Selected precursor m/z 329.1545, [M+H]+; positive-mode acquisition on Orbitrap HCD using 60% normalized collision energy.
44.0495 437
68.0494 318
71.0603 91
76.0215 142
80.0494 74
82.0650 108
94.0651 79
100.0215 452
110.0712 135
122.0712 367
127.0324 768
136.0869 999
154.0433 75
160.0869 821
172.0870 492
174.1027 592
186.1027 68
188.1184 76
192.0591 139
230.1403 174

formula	C16H20N6S
fragments	174.1027 C10H12N3+; 172.0870 C10H10N3+; 160.0869 C9H10N3+; 136.0869 C7H10N3+; 127.0324 C5H7N2S+
smiles	Cc1ccnc(N2CC3CN(c4nc(C5CC5)ns4)CC3C2)n1
